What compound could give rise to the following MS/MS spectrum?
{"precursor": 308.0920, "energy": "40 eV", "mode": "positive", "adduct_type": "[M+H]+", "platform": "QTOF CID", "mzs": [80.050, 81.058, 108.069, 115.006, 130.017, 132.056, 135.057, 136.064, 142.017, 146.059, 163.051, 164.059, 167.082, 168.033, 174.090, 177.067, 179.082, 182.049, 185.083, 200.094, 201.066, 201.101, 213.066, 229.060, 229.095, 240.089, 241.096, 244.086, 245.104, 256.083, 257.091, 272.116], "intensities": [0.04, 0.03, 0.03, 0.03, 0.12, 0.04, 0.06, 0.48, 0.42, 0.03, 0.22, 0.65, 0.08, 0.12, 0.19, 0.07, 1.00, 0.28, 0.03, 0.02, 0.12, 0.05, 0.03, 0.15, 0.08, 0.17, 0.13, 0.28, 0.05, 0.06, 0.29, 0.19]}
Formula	C13H14ClN5O2
Smiles	COc1cnc(C2CCCN2c2ncncc2Cl)[nH]c1=O
Name	2-[1-(5-chloropyrimidin-4-yl)pyrrolidin-2-yl]-5-methoxy-3,4-dihydropyrimidin-4-one
